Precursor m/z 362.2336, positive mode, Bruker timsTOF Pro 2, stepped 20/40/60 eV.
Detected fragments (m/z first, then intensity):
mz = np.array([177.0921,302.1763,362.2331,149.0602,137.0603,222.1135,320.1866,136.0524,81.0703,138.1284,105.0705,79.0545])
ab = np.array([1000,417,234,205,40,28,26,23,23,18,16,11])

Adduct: [M+H]+
Formula: C21H31NO4
Smiles: CC(C)OC1CCC(NC(=O)C(C)(C)c2ccc3c(c2)OCCO3)CC1
